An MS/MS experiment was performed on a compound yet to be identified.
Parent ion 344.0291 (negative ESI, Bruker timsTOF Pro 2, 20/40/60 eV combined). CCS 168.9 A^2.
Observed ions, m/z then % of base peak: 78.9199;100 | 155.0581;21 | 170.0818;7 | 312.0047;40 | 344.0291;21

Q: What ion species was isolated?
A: [M-H]-
Q: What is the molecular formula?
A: C14H17BrFNO3
Q: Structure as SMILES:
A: CCC(C)C(NC(=O)c1ccc(F)cc1Br)C(=O)OC
